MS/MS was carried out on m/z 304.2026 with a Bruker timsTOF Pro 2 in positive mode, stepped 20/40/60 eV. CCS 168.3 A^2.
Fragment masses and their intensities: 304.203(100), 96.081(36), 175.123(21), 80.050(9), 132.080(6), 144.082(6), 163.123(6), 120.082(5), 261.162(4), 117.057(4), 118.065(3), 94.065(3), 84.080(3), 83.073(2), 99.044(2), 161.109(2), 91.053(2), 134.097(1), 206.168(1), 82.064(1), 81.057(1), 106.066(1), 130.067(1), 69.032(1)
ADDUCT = [M+H]+
NEUTRAL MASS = 303.1947
FRAGMENTS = 175.123 C11H15N2+, 144.082 C10H10N+, 132.080 C9H10N+, 96.081 C6H10N+, 80.050 C5H6N+
FORMULA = C17H25N3O2
GROUPS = amide, tertiary amine, pyridine, pyrrolidine
SMILES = CN(CC1CCN(C)C1c1cccnc1)C(=O)C1CCOC1
